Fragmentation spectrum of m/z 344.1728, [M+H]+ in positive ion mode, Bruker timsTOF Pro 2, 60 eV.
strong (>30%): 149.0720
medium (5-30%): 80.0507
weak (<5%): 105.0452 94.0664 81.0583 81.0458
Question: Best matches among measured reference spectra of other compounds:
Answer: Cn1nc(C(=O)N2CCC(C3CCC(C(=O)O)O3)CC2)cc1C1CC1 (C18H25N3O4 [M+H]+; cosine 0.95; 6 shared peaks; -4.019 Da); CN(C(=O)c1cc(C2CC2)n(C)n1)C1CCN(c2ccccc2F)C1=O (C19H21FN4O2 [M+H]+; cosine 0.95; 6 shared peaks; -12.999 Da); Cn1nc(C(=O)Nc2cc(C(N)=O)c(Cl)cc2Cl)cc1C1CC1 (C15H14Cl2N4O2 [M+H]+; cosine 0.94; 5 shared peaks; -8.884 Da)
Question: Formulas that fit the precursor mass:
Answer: C12H24F3N5OS (+0.5 ppm), C17H21N5O3 (+3.2 ppm), C13H26FNO8 (+3.7 ppm); 41 CHNOPSFCl formulas within 10 ppm
Question: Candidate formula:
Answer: C17H21N5O3
Question: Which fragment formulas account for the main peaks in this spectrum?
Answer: 149.0720 C8H9N2O+; 80.0507 C5H6N+
Question: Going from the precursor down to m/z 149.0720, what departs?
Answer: C9H13N3O2
Question: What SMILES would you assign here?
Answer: Cn1nc(C(=O)N2CCC(n3cc(C(=O)O)cn3)CC2)cc1C1CC1
